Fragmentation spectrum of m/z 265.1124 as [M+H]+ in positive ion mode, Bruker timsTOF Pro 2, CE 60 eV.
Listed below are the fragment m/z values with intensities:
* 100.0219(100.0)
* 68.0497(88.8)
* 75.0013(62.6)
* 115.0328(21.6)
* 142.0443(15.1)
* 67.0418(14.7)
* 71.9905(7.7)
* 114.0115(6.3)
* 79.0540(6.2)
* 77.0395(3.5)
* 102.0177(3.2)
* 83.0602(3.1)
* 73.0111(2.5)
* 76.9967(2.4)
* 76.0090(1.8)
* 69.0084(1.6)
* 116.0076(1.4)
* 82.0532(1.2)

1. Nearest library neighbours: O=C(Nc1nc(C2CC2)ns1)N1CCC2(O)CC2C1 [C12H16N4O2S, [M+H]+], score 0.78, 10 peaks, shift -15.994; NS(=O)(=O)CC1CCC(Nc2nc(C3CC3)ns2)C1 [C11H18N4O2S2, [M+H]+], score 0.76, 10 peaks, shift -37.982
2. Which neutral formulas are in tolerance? C12H16N4OS (+2.4 ppm), C10H21N2O2PS (-3.8 ppm), C11H18ClFN2O2 (+3.9 ppm); 20 CHNOPSFCl formulas within 10 ppm
3. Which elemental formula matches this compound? C12H16N4OS
4. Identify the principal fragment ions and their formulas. 142.0443 C5H8N3S+, 68.0497 C4H6N+, 67.0418 C4H5N+
5. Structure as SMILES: C=C1CC(CNC(=O)Nc2nc(C3CC3)ns2)C1
